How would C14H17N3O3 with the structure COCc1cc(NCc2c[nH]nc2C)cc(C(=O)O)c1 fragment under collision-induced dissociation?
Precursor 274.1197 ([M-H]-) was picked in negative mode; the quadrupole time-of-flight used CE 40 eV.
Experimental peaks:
intense, 30-100%:
106.066 [C7H8N-] 136.077 [C8H10NO-]
moderate, 5-30%:
103.043 [C7H5N-] 105.058 [C7H7N-] 120.045 [C7H6NO-] 180.068 [C9H10NO3-]
faint, 0-5%:
104.051 [C7H6N-]
